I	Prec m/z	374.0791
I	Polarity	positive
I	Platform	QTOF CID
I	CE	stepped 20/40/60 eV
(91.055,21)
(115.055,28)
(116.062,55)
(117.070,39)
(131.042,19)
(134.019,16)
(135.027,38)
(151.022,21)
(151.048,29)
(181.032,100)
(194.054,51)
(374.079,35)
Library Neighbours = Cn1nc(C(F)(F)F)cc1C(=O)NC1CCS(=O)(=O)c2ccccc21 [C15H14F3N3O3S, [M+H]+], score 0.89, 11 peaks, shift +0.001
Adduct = [M+H]+
Neutral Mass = 373.0708
Formula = C15H14F3N3O3S
Smiles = c1ccc2c(c1)S(=O)(=O)CCC2NC(=O)c1c(C(F)(F)F)cnn1C
